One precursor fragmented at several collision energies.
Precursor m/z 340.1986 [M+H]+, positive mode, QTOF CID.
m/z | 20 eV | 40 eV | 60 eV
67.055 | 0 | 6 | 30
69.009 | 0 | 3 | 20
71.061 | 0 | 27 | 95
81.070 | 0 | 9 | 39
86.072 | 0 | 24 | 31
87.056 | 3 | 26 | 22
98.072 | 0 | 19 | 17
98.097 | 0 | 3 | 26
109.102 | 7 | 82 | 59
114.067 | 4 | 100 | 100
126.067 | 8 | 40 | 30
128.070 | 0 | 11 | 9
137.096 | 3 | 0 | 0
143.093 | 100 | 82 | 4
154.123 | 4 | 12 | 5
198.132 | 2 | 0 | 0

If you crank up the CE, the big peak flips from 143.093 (C5H11N4O+) to 114.067 (C4H8N3O+).
{"fragments": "154.123 C9H16NO+; 143.093 C5H11N4O+; 128.070 C6H10NO2+; 126.067 C5H8N3O+; 114.067 C4H8N3O+; 109.102 C8H13+; 98.097 C6H12N+; 98.072 C4H8N3+", "formula": "C15H25N5O4", "smiles": "CC(NC(=O)NCc1nc(N(C)C)no1)C1CC(C(=O)O)C1(C)C"}
